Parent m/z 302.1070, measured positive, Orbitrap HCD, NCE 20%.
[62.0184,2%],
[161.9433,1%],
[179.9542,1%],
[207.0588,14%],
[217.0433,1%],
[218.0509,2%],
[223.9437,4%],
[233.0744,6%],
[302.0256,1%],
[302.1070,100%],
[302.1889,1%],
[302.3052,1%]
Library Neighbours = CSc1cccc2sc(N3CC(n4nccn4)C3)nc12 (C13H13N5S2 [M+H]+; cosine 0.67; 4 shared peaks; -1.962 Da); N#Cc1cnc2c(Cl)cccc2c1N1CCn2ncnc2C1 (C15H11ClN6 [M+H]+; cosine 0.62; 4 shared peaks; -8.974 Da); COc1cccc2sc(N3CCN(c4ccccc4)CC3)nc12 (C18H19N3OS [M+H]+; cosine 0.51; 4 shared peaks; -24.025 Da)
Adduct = [M+H]+
Candidate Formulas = C14H15N5OS (0.0 ppm), C15H21Cl2NO (-1.0 ppm), C10H18ClF2N3O3 (-2.5 ppm), C9H19NO10 (-3.9 ppm), C11H22ClFNO3P (-4.2 ppm); 18 CHNOPSFCl formulas within 5 ppm
Formula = C14H15N5OS
Groups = methoxy, benzene ring, thiazole
Smiles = COc1ccc(C)c2sc(N3CC(n4nccn4)C3)nc12
